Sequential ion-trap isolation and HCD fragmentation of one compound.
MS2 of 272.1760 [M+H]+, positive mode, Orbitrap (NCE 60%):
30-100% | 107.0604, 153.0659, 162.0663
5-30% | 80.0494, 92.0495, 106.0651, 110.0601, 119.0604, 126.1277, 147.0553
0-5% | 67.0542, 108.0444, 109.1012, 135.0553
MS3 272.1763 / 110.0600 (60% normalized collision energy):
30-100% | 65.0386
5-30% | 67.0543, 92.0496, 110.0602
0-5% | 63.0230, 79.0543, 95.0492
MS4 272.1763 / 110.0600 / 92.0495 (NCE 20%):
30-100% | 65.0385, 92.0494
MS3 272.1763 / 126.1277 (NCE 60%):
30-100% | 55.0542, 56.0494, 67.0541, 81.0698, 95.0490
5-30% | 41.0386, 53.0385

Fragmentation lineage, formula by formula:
C16H22N3O+, minus C10H14N2 gives C6H8NO+, minus H2O gives C6H6N+
C16H22N3O+, minus C8H6N2O gives C8H16N+
Question: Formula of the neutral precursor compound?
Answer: C16H21N3O
Question: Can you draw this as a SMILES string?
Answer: CC1(C)CCC(NC(=O)c2ccc3cncn3c2)CC1
